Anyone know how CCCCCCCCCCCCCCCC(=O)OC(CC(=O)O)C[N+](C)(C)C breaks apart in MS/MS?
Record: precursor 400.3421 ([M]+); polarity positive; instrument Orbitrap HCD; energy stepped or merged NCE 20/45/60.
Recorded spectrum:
    57.0336 / 4%
    57.0699 / 3%
    60.0807 / 9%
    85.0284 / 100%
    144.1023 / 3%
    341.2684 / 6%
    400.3421 / 70%
